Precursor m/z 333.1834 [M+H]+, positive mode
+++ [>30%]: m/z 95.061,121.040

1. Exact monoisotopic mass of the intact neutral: 332.1761
2. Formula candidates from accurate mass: C16H21FN6O (+0.1 ppm), C8H23ClF2N10 (-0.8 ppm), C13H22F2N6O2 (-3.3 ppm), C18H27F3S (-7.3 ppm); 34 CHNOPSFCl formulas within 10 ppm
3. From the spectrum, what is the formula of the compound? C16H21FN6O
4. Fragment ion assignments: 121.040 C6H5N2O+, 95.061 C5H7N2+
5. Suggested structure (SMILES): Cn1cc(CN2CC(F)CC2CNC(=O)Nc2ccncc2)cn1
6. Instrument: Bruker timsTOF Pro 2
7. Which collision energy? 40 eV
8. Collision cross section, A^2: 173.9
